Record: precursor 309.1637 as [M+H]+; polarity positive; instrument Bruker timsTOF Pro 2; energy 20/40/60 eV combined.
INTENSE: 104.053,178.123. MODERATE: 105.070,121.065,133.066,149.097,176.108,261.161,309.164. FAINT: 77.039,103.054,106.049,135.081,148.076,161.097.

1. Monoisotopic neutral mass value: 308.1558
2. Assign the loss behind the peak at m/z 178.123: C5H9NOS
3. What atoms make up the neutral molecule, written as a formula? C16H24N2O2S
4. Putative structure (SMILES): CCOc1ccc2c(c1)CN(C(=O)C(N)CCSC)CC2
